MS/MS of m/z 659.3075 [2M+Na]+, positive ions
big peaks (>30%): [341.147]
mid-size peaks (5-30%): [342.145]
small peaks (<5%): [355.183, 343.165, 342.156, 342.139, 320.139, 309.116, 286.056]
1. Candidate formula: C17H22N2O4
2. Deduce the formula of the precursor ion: C34H44N4NaO8+
3. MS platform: Bruker timsTOF Pro 2
4. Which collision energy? 20/40/60 eV combined
5. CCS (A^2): 257.1
